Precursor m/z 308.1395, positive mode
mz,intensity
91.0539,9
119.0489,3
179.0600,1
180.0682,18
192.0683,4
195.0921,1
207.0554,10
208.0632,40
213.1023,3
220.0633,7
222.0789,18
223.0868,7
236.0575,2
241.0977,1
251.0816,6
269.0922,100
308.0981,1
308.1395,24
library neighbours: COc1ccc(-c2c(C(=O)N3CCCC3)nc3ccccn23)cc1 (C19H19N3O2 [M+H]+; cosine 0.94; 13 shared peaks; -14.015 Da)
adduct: [M+H]+
formula: C18H17N3O2
smiles: COc1ccc(-c2c(C(=O)NC3CC3)nc3ccccn23)cc1
instrument: Orbitrap ID-X
collision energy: stepped or merged NCE 20/30/60
